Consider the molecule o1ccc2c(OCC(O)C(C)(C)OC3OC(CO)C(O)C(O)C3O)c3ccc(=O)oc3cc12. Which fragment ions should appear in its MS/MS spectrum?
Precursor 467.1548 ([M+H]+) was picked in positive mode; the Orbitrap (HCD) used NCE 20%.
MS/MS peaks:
mass/charge	INTENSITY %
85.0280	4
203.0340	4
287.0918	11
305.1024	100
